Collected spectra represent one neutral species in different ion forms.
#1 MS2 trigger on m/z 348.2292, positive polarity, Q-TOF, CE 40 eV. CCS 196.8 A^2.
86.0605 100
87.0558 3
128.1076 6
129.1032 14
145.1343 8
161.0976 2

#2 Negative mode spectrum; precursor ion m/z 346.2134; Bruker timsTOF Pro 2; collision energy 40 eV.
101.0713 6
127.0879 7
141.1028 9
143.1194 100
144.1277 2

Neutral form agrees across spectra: 347.2219 from 348.2292 as [M+H]+, 347.2207 from 346.2134 as [M-H]-.
{"formula": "C19H29N3O3", "fragments": "from the [M-H]- precursor, 143.1194 C7H15N2O-, 141.1028 C7H13N2O-, 127.0879 C6H11N2O-, 101.0713 C4H9N2O-", "smiles": "COc1cccc(C2CC(NC(=O)N(CCNC(C)=O)C(C)C)C2)c1"}
